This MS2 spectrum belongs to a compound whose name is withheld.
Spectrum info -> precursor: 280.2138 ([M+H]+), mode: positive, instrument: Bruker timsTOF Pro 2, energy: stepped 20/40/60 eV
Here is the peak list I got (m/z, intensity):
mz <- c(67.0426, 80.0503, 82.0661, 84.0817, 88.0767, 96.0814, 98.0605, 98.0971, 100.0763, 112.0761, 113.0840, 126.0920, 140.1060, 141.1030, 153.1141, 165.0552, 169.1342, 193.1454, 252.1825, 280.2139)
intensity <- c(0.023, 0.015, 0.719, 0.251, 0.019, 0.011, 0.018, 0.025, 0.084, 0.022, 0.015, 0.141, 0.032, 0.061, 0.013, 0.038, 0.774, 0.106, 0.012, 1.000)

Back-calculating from [M+H]+, 280.2138 - 1.0073 yields a neutral mass of 279.2065 Da.
Searched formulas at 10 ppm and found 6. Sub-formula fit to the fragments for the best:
C11H26FN5O2 -1.9 ppm, 23%
C14H25N5O +2.2 ppm, 98%
C12H30N3O2P -3.7 ppm, 23%
C11H29N5OS -9.9 ppm, 17%
The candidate C14H25N5O wins on explained fragment intensity; error +2.2 ppm, RDBE 5.
Top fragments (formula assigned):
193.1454 C10H17N4+, loss of morpholine (C4H9NO)
169.1342 C9H17N2O+, loss of C5H9N3
141.1030 C7H13N2O+, loss of C7H13N3
126.0920 C7H12NO+, loss of C7H14N4
100.0763 C5H10NO+, loss of C9H16N4; methylene-morpholinium
84.0817 C5H10N+, loss of C9H16N4O
82.0661 C5H8N+, loss of C9H18N4O
Fragments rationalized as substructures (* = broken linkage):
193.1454 *C1CCN(Cc2ncnn2CCC)C1
169.1342 *CN1CCC(N2CCOCC2)C1
100.0763 *C(*)N1CCOCC1
84.0817 *CN1CCC(*)C1
Taken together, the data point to 4-{1-[(1-propyl-1H-1,2,4-triazol-5-yl)methyl]pyrrolidin-3-yl}morpholine (C14H25N5O; CCCn1ncnc1CN1CCC(N2CCOCC2)C1).
